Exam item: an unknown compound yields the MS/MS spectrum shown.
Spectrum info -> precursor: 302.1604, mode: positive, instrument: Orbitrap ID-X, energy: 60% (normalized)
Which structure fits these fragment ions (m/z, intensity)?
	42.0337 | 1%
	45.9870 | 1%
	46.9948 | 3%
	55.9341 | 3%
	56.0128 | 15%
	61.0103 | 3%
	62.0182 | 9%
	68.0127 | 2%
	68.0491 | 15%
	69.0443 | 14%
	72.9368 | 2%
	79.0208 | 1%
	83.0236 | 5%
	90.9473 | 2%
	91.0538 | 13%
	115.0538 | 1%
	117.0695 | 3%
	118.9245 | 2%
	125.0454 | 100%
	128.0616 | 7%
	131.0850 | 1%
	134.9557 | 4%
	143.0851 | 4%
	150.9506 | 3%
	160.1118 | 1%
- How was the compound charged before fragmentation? [M+H]+
- What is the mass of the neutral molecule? 301.1539
- Label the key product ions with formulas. 143.0851 C11H11+, 128.0616 C10H8+, 125.0454 C4H5N4O+, 91.0538 C7H7+, 83.0236 C3H3N2O+, 69.0443 C3H5N2+, 68.0491 C4H6N+, 56.0128 C2H2NO+
- If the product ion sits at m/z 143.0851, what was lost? C4H9N5O2
- Formula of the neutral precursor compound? C15H19N5O2
- Functional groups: alcohol, urea, benzene ring, pyrrolidine
- Give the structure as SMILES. Cn1nncc1NC(=O)N1CC(O)C(Cc2ccccc2)C1
